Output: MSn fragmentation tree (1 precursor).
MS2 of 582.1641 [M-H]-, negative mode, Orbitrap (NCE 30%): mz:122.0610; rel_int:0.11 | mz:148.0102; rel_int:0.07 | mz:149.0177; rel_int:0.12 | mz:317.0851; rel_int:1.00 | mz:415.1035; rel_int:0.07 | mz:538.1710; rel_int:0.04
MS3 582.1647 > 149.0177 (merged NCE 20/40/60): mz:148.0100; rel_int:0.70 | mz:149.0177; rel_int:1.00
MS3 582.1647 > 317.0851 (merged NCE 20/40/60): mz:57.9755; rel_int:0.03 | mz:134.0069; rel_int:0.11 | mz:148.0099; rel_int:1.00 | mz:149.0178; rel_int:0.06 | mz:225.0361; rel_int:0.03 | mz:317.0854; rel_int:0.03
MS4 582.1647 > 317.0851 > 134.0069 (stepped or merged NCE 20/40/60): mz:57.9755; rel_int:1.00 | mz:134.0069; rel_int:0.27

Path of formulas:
C31H28N5O3S2- -(C24H23N3O3S)-> C7H5N2S-
{"formula": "C31H29N5O3S2", "smiles": "NCc1ccc(OCCCc2sc(-c3ccc4c(c3)C(=NNc3nc5ccccc5s3)CCC4)nc2C(=O)O)cc1"}
